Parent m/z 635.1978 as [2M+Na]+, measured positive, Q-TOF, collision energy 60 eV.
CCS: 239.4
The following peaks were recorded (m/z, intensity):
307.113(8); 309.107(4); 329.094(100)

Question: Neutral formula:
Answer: C15H18N2O3S
Question: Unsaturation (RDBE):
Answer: 8
